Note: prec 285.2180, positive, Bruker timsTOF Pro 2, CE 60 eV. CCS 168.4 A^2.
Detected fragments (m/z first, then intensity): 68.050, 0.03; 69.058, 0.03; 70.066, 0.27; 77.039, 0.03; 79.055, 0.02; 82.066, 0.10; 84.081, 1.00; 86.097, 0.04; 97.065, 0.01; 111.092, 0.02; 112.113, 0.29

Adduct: [M+H]+
Formula: C15H28N2O3
Fragments: 112.113 C7H14N+; 84.081 C5H10N+; 70.066 C4H8N+
Smiles: CC(C)N1CCCC(N(C)C2(CO)CCOCC2)C1=O
Name: 3-{[4-(hydroxymethyl)oxan-4-yl](methyl)amino}-1-(propan-2-yl)piperidin-2-one
